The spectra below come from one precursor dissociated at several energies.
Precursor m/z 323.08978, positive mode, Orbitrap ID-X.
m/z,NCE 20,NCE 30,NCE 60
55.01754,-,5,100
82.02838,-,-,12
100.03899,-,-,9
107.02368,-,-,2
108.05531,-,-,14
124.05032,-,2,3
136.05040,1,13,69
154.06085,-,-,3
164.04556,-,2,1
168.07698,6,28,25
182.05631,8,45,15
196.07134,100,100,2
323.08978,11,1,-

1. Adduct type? [M+H]+
2. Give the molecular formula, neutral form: C14H15ClN4O3
3. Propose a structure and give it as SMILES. COCc1cc(=O)n(CC(=O)Nc2ccc(Cl)cc2)c(N)n1
4. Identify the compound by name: 2-[2-AMINO-4-(METHOXYMETHYL)-6-OXO-1,6-DIHYDROPYRIMIDIN-1-YL]-N-(4-CHLOROPHENYL)ACETAMIDE
